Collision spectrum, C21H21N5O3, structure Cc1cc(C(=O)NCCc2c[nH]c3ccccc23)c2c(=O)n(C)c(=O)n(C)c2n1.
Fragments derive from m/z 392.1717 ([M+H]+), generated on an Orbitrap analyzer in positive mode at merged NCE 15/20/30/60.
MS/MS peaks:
117.0697=6
143.0728=4 [C10H9N+]
144.0805=81 [C10H10N+]
147.0550=2
161.0708=11
176.0818=7 [C9H10N3O+]
204.0766=24 [C10H10N3O2+]
232.0716=100 [C11H10N3O3+]
249.0980=7 [C11H13N4O3+]
374.1606=7 [C21H20N5O2+]
392.1710=98 [C21H22N5O3+]
